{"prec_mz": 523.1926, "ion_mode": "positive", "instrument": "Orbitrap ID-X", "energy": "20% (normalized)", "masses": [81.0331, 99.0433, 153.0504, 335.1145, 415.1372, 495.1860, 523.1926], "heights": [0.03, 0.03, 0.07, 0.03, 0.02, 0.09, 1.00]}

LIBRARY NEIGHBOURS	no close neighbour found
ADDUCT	[M+H]+
FORMULA	C23H28F2N6O4S
FRAGMENTS	153.0504 C9H7F2+
RDBE	12
SMILES	CCCSc1nc(NC2CC2c2ccc(F)c(F)c2)c2nnn(C3CC(OCCO)C(O)C3O)c2n1
NAME	Ticagrelor
